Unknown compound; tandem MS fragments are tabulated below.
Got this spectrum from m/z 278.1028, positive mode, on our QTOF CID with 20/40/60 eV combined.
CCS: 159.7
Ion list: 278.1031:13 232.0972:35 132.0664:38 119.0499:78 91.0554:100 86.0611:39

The [M+H]+ assignment implies a neutral mass of 278.1028 - 1.0073 = 277.0955 Da.
Filtering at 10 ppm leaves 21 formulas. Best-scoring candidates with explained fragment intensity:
C14H15NO5 +1.8 ppm, 100%
C8H16N5O4P +5.5 ppm, 100%
C12H12FN5O2 -7.1 ppm, 100%
Result: C14H15NO5 (+1.8 ppm, RDBE 8). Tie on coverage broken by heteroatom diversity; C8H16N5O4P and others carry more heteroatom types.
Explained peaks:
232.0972 C13H14NO3+, loss of formic acid (or H2O + CO) (CH2O2)
132.0664 C5H10NO3+, loss of C9H6O2
119.0499 C8H7O+, loss of C6H9NO4
91.0554 C7H7+, loss of C7H9NO5; benzyl/tropylium
86.0611 C4H8NO+, loss of C10H8O4
Fragment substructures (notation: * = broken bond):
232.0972 *C1COCCN1C(=O)C1Cc2ccccc2O1
132.0664 *N1CCOCC1C(=O)O
119.0499 *C1Cc2ccccc2O1
91.0554 *Cc1ccccc1*
So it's C1(C(=O)N2CCOCC2C(=O)O)Cc2ccccc2O1, which fits C14H15NO5.
